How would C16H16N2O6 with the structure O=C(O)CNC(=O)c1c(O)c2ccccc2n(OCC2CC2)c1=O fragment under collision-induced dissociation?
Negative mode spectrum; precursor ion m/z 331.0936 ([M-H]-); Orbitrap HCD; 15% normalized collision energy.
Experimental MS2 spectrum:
100.0040 : 26, 160.0404 : 10, 186.0194 : 19, 215.0459 : 2, 216.0535 : 23, 217.0614 : 12, 230.0816 : 100, 248.0431 : 41, 287.1027 : 20, 331.0921 : 57
